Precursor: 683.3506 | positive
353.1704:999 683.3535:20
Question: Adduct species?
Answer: [2M+Na]+
Question: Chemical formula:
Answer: C16H22N6O2
Question: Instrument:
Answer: Bruker timsTOF Pro 2
Question: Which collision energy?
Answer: 20 eV
Question: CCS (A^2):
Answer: 262.1
